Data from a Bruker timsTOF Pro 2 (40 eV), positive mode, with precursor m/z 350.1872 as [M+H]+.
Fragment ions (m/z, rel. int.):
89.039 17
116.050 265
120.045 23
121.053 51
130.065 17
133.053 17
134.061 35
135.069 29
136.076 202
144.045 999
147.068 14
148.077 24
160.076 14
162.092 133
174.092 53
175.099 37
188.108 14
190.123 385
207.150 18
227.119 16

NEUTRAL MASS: 349.1790
PRECURSOR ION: C21H24N3O2+
FRAGMENTS: 190.123 C12H16NO+; 175.099 C11H13NO+; 174.092 C11H12NO+; 162.092 C10H12NO+; 144.045 C9H6NO+; 136.076 C8H10NO+; 121.053 C7H7NO+; 116.050 C8H6N+
FORMULA: C21H23N3O2
RDBE: 12
GROUPS: amide; methoxy; aniline nitrogen; benzene ring; indole; piperidine
SMILES: c12[nH]ccc1cccc2C(=O)NC1CCN(c2ccccc2OC)CC1
